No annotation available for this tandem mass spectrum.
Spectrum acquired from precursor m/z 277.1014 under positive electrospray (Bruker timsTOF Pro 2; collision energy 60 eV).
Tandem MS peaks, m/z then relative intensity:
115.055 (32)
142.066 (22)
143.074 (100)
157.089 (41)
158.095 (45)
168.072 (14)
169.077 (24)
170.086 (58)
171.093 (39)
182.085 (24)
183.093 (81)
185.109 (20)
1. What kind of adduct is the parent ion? [M+H]+
2. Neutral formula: C14H16N2O2S
3. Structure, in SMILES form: Cc1cc(N2CCS(=O)(=O)CC2)c2ccccc2n1
